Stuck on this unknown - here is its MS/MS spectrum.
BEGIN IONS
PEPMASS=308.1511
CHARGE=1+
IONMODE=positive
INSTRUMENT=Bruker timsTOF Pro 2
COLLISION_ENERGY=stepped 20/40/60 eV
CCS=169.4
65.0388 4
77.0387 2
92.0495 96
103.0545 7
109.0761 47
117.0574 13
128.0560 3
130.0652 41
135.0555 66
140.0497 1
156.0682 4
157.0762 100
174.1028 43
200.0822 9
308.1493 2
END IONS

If [M+H]+ is correct, the neutral compound is 308.1511 - 1.0073 = 307.1438 Da.
10 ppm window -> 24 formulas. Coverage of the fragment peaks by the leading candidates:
C17H17N5O +1.7 ppm, 99%
C14H18FN5O2 -2.0 ppm, 99%
C15H22N3O2P -3.7 ppm, 99%
Equal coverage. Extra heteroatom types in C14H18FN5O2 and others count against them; C17H17N5O stands (+1.7 ppm, RDBE 12).
Proposed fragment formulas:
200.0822 C11H10N3O+, loss of C6H8N2
174.1028 C10H12N3+, loss of C7H6N2O
157.0762 C10H9N2+, loss of C7H9N3O
135.0555 C7H7N2O+, loss of C10H11N3
117.0574 C8H7N+, loss of C9H11N4O
109.0761 C6H9N2+, loss of C11H9N3O
92.0495 C6H6N+, loss of C11H12N4O
Bond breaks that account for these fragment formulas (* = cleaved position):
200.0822 *C(=O)NCc1ccccc1-n1cccn1
174.1028 *NCc1ccccc1-n1cccn1
157.0762 *Cc1ccccc1-n1cccn1
135.0555 *C(=O)NCc1ccccn1
Pretty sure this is O=C(NCc1ccccn1)NCc1ccccc1-n1cccn1 - formula checks out as C17H17N5O.
